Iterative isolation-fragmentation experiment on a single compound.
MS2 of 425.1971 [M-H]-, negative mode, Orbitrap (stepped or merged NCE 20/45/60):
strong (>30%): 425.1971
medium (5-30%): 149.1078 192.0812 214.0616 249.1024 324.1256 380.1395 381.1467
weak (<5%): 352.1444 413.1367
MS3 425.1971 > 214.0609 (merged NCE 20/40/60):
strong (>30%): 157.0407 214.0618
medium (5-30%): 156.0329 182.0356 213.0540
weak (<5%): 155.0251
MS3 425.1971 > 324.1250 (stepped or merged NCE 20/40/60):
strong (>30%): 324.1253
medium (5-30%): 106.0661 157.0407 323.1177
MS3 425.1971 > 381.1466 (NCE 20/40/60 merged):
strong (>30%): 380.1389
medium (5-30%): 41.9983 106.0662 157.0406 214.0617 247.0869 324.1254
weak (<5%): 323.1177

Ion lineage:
C26H25N4O2- -(C15H17N)-> C11H8N3O2-
C26H25N4O2- -(C4H9N2O)-> C22H16N2O-
C26H25N4O2- -(C2H6N)-> C24H19N3O2-
{"formula": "C26H26N4O2", "class": "Organoheterocyclic compounds > Indoles and derivatives > Indolecarboxylic acids and derivatives", "smiles": "CNC(=O)c1ccc2c(C(=Nc3cccc(CN(C)C)c3)c3ccccc3)c(O)[nH]c2c1", "name": "MEK inhibitor"}
